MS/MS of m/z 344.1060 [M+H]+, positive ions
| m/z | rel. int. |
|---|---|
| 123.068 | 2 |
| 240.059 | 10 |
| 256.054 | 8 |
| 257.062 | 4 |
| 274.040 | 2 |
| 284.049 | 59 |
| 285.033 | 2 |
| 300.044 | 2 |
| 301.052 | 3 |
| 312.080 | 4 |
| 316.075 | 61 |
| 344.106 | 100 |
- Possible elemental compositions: C20H13F4N (+0.9 ppm), C17H17N3O3S (-1.0 ppm), C9H19ClFN7O2S (-1.8 ppm); 39 CHNOPSFCl formulas within 5 ppm
- Which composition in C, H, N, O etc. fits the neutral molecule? C17H17N3O3S
- Deduce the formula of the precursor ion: C17H18N3O3S+
- Product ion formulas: 316.075 C15H14N3O3S+; 312.080 C16H14N3O2S+; 284.049 C14H10N3O2S+; 256.054 C13H10N3OS+; 240.059 C13H10N3S+
- Functional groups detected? ester; methoxy; aniline nitrogen; benzene ring; thiophene; pyrimidine
- In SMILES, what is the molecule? CCOC(=O)c1sc2ncnc(Nc3ccccc3OC)c2c1C
- Which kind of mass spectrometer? Orbitrap ID-X
- Which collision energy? stepped or merged NCE 20/45/60
